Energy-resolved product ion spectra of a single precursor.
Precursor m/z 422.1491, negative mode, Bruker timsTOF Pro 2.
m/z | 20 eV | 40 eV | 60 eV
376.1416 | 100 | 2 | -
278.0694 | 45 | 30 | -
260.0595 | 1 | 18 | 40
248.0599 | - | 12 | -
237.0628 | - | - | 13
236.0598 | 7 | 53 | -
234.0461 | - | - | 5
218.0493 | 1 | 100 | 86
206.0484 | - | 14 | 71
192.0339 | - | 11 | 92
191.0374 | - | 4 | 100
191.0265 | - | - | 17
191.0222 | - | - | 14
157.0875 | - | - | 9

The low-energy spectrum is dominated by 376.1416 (C19H23ClN3O3-), the high-energy spectrum by 191.0374 (C10H8ClN2-).
What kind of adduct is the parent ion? [M+HCOO]-. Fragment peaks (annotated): 376.1416 C19H23ClN3O3-, 278.0694 C13H13ClN3O2-, 260.0595 C13H11ClN3O-, 248.0599 C12H11ClN3O-, 236.0598 C11H11ClN3O-, 218.0493 C11H9ClN3-, 206.0484 C10H9ClN3-, 192.0339 C9H7ClN3-. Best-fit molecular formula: C19H24ClN3O3. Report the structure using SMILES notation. O=C(CC1(O)CCCCC1)Nc1cc(-c2ccc(Cl)cc2)nn1CCO.
